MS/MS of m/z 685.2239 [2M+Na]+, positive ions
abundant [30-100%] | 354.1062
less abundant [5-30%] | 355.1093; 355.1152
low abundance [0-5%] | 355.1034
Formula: C16H17N3O5
Instrument: Bruker timsTOF Pro 2
Collision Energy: 20 eV
Ccs: 247.2
